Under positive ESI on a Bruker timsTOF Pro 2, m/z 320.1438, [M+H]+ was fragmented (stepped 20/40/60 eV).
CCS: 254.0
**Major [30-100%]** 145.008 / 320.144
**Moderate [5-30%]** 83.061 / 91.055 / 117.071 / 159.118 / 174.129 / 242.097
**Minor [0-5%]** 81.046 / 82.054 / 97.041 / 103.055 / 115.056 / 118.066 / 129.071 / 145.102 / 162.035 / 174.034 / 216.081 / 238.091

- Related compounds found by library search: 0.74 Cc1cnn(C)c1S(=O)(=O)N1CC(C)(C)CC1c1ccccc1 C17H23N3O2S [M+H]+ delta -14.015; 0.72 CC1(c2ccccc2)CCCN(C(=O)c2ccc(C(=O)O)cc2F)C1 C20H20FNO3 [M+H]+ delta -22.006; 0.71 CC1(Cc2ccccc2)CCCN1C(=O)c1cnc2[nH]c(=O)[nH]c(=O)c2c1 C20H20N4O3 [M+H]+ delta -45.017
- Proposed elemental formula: C16H21N3O2S
- Fragment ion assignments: 242.097 C10H16N3O2S+; 174.129 C12H16N+; 159.118 C12H15+; 145.008 C4H5N2O2S+; 117.071 C9H9+
- What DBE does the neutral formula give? 8
- Name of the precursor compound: 4-[(4,4-dimethyl-2-phenylpyrrolidin-1-yl)sulfonyl]-1-methyl-1H-pyrazole
- Identify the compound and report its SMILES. c1ccccc1C1CC(C)(C)CN1S(=O)(=O)c1cnn(C)c1
